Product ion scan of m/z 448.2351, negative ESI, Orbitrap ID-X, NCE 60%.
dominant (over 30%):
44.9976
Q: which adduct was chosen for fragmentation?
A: [M+HCOO]-
Q: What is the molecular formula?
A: C24H29N5O
Q: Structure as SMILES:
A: Cc1ccc(-c2cc3c(N4CCCC(C(=O)NCC5CC5)C4)nccn3n2)c(C)c1
